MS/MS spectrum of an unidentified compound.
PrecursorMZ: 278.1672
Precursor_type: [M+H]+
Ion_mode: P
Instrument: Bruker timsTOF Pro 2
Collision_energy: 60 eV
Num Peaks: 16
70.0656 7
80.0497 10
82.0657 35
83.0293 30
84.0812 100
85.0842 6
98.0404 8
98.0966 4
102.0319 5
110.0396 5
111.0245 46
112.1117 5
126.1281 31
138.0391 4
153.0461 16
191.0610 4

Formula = C15H20FN3O
Name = 5-fluoro-N-[1-(propan-2-yl)piperidin-4-yl]-1,3-benzoxazol-2-amine
Smiles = c12cc(F)ccc1oc(NC1CCN(C(C)C)CC1)n2
